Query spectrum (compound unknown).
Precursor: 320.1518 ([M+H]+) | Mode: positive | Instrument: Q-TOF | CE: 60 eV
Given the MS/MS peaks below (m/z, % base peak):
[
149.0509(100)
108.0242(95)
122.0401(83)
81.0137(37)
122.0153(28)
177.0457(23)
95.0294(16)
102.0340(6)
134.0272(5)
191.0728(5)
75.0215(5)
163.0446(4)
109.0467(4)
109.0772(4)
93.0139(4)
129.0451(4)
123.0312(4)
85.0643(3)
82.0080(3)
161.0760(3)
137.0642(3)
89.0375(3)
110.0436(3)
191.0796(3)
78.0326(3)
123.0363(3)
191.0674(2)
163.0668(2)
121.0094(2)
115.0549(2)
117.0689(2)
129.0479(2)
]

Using [M+H]+, the arithmetic 320.1518 - 1.0073 gives 319.1445 Da for M.
Mass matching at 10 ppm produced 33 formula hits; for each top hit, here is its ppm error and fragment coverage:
C15H18FN5O2 +0.2 ppm, 98%
C14H25NO5S -2.6 ppm, 72%
C10H21N7O3S +5.8 ppm, 76%
C13H17F4N5 +7.9 ppm, 89%
C15H23F2NO2S +8.7 ppm, 83%
Result: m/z 121.0094 explained (C7H2FO+, C15H18FN5O2); not explained (C13H17F4N5).
Fragment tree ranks C15H18FN5O2 first (+0.2 ppm, RDBE 9).
Peak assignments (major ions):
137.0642 C8H8FN+, loss of C7H11N4O2
122.0401 C7H5FN+, loss of C8H14N4O2
109.0467 C7H6F+, loss of C8H13N5O2; fluorobenzyl
108.0242 C6H3FN+, loss of C9H16N4O2
95.0294 C6H4F+, loss of C9H15N5O2
93.0139 C6H2F+, loss of C9H17N5O2
85.0643 C5H9O+, loss of C10H10FN5O
75.0215 C6H3+, loss of C9H16FN5O2
Structure: CCOC1CCN(C(=O)c2ccc(-n3nnnc3C)cc2F)C1 (C15H18FN5O2).
